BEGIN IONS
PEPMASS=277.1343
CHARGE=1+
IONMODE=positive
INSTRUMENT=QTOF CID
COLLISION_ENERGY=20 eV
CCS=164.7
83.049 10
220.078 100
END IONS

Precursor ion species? [M+H]+
Elemental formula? C15H17FN2O2
Which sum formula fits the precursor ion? C15H18FN2O2+
Which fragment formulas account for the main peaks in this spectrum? 220.078 C12H11FNO2+; 83.049 C5H7O+
Note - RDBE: 8
Structural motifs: amide, benzene ring, aryl fluoride
Resolved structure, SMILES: CC1CC1C(=O)Nc1ccc(F)cc1C(=O)NC1CC1
Substance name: N-cyclopropyl-5-fluoro-2-(2-methylcyclopropaneamido)benzamide
